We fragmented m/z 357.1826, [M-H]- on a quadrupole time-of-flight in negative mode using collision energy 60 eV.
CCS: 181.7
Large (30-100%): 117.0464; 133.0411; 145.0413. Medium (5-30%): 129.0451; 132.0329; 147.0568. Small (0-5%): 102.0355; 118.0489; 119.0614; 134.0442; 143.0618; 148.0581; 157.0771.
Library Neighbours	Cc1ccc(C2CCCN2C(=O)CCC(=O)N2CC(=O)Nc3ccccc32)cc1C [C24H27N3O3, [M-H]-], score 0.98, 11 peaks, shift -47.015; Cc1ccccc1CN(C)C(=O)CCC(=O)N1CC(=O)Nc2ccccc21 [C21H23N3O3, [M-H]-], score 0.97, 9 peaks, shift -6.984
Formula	C20H26N2O4
Groups	ester; amide; lactam; benzene ring; long alkyl chain
Smiles	O=C1CN(C(=O)CCC(=O)OC2CCCCCCC2)c2ccccc2N1
